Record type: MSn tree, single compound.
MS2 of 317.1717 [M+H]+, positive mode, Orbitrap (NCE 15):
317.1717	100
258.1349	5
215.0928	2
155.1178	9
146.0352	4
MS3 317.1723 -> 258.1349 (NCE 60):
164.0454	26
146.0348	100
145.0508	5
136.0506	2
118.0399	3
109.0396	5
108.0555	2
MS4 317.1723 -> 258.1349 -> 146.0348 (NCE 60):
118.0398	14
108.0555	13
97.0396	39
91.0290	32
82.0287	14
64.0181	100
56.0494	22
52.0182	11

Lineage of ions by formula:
C15H21N6O2+ -(C2H5NO)-> C13H16N5O+ -(C6H12N2)-> C7H4N3O+
State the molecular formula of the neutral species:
C15H20N6O2
Propose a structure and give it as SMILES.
CNC(=O)CN1CCC(NC(=O)c2cnn3cccnc23)CC1
